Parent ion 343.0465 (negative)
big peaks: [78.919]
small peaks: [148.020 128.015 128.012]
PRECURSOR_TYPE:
[M-H]-
Exact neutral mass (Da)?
344.0536
Candidate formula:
C14H18BrFN2O2
Peak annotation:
148.020 C8H3FNO-; 78.919 Br-
Elucidated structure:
CC1CCN(C(=O)NCc2cc(F)ccc2Br)C1CO
Instrument:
Bruker timsTOF Pro 2
Collision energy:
60 eV
Collision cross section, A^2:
172.1
